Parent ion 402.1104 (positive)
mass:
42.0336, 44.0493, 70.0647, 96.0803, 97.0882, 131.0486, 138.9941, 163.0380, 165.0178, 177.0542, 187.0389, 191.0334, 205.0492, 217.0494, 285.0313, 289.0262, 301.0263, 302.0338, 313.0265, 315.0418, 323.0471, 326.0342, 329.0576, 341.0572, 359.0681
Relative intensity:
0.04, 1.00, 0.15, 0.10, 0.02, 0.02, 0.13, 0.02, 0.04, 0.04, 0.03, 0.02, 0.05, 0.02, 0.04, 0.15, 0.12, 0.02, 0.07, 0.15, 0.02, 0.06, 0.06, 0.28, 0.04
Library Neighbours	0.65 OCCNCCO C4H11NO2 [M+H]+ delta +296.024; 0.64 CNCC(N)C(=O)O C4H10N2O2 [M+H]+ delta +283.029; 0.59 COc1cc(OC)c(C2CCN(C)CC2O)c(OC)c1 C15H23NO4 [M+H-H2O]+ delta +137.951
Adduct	[M+H]+
Neutral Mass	401.1030
Formula	C21H20ClNO5
Rdbe	12
Class	Phenylpropanoids and polyketides > Flavonoids > Flavones
Smiles	CN1CCC(c2c(O)cc(O)c3c(=O)cc(-c4ccccc4Cl)oc23)C1CO
Name	riviciclib
Instrument	Orbitrap ID-X
Collision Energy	NCE 60%
